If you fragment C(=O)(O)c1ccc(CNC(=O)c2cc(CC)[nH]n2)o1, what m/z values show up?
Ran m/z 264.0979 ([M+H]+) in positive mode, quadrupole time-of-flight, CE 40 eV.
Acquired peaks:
- above 30% of base peak: 79.0179 [C5H3O+] / 97.0288 [C5H5O2+] / 123.0559 [C6H7N2O+] / 125.0242 [C6H5O3+]
